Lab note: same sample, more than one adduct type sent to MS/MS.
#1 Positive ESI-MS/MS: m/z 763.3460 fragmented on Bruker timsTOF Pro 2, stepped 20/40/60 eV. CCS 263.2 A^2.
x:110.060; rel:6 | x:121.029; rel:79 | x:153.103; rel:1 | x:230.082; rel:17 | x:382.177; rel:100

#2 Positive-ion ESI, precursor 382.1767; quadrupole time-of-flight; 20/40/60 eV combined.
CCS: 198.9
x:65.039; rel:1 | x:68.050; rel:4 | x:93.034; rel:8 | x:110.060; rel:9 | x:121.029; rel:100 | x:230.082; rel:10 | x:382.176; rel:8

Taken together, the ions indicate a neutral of 381.1694 from 763.3460 as [2M+H]+; 381.1694 from 382.1767 as [M+H]+.
formula	C21H23N3O4
fragments	from the [M+H]+ precursor, 230.082 C13H12NO3+, 121.029 C7H5O2+, 110.060 C6H8NO+, 93.034 C6H5O+, 68.050 C4H6N+
name	3-(1-{4-[(3,5-dimethyl-1,2-oxazol-4-yl)methoxy]benzoyl}pyrrolidin-2-yl)-5-methyl-1,2-oxazole
smiles	Cc1cc(C2CCCN2C(=O)c2ccc(OCc3c(C)noc3C)cc2)no1
